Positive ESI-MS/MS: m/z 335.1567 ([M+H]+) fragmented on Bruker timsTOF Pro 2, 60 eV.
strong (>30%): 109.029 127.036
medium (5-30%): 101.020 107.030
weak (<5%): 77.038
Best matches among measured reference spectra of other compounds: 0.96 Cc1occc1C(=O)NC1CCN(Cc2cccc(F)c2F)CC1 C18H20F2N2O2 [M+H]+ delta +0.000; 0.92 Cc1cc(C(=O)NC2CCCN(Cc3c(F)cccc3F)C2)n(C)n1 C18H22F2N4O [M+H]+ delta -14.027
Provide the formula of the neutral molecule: C18H20F2N2O2
Product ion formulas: 127.036 C7H5F2+, 109.029 C6H5O2+, 107.030 C7H4F+
Structure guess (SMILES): Cc1occc1C(=O)NC1CCN(Cc2ccc(F)c(F)c2)CC1
